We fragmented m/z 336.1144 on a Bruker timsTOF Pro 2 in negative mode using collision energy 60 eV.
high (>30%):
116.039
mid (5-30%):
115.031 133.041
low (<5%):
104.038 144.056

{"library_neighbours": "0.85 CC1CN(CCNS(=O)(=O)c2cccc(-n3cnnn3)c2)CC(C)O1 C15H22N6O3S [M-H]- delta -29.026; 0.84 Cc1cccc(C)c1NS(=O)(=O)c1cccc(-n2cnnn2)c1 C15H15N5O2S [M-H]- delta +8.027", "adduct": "[M-H]-", "formula": "C14H19N5O3S", "smiles": "c1ccc(S(=O)(=O)NCC2CCOC(C)C2)cc1-n1cnnn1", "name": "N-[(2-methyloxan-4-yl)methyl]-3-(1H-1,2,3,4-tetrazol-1-yl)benzene-1-sulfonamide"}
